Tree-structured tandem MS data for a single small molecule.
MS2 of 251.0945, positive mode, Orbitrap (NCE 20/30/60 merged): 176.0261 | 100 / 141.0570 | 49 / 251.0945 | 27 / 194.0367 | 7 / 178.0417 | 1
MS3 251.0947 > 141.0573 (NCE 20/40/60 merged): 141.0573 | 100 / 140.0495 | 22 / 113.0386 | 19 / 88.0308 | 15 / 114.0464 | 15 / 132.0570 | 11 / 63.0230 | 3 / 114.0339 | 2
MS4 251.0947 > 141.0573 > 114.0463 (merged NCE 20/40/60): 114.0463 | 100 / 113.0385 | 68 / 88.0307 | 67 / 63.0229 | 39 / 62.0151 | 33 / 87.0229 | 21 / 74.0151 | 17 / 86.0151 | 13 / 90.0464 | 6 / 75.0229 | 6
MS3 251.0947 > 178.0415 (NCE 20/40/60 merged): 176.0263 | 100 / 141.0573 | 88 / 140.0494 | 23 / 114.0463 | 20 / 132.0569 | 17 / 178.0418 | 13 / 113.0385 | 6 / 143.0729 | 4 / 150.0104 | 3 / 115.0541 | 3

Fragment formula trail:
C13H16ClN2O+ -(C3H9ClNO)-> C10H7N+ -(CHN)-> C9H6+
C13H16ClN2O+ -(C3H7NO)-> C10H9ClN+
1. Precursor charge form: [M+H]+
2. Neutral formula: C13H15ClN2O
3. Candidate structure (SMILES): CC(O)CNCc1ccc(Cl)c2cccnc12
